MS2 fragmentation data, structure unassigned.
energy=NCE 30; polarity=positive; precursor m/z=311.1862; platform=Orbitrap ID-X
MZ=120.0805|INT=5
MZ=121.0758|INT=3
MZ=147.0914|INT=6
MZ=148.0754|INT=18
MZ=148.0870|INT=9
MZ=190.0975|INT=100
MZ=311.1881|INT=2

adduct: [M+H]+
neutral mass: 310.1794
precursor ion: C18H23N4O+
fragments: 190.0975 C10H12N3O+, 148.0870 C8H10N3+, 148.0754 C9H10NO+, 147.0914 C9H11N2+, 120.0805 C8H10N+
formula: C18H22N4O
rdbe: 10
groups: urea; benzene ring; pyridine; piperazine
smiles: Cc1ccc(N(C)C(=O)N2CCN(c3ccccn3)CC2)cc1
name: N-methyl-N-(4-methylphenyl)-4-(pyridin-2-yl)piperazine-1-carboxamide
